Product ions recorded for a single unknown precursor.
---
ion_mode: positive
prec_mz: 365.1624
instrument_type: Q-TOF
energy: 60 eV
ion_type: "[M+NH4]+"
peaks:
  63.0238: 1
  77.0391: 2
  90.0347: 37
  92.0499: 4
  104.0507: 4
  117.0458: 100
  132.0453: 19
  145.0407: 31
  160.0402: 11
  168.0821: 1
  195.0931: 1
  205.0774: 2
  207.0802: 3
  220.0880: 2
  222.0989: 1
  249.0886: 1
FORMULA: C17H21N3O3S
SMILES: c1cccc(C#N)c1N1CCCN(C(=O)C2CCS(=O)(=O)C2)CC1
